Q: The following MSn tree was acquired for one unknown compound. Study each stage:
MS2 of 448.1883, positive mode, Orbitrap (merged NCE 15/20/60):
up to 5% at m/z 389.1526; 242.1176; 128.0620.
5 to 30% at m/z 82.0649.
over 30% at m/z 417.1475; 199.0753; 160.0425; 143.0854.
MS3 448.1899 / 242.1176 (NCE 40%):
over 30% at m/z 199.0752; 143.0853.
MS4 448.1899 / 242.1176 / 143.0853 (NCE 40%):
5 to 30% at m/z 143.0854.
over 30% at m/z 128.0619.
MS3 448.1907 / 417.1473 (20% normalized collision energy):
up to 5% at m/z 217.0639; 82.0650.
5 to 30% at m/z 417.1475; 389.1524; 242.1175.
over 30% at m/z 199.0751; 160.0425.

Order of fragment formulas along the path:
C22H30N3O5S+, minus C7H14N2O3S gives C15H16NO2+, minus C4H5NO2 gives C11H11+
C22H30N3O5S+, minus CH5N gives C21H25N2O5S+
{"adduct": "[M+H]+", "formula": "C22H29N3O5S", "smiles": "C(C1CCN(S(C)(=O)=O)C1)N(CC(=O)NC)C(=O)c1ccc(-c2ccc(CC)cc2)o1"}
